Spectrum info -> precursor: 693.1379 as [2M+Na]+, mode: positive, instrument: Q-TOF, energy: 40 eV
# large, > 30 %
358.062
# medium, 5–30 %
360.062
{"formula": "C15H14FN3O3S"}
